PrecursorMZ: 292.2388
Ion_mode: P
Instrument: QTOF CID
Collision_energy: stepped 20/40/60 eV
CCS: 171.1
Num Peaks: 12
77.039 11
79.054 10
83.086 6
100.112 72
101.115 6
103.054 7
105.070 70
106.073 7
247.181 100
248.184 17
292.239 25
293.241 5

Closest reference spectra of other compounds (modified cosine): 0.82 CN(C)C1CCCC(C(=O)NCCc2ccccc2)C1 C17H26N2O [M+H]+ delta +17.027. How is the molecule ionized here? [M+H]+. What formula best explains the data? C17H29N3O. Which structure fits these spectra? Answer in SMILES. CCC(CC)(CNC(=O)NCc1ccc(C)cc1)N(C)C.
